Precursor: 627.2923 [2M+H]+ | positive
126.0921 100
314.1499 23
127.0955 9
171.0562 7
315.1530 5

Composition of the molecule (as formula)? C17H19N3O3
Which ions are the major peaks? 314.1499 C17H20N3O3+, 171.0562 C10H7N2O+, 126.0921 C7H12NO+
Assigned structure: O=C(OCCN1CCCCC1=O)c1c[nH]nc1-c1ccccc1
Which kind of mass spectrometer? Bruker timsTOF Pro 2
Energy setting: 20/40/60 eV combined
Collision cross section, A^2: 235.4
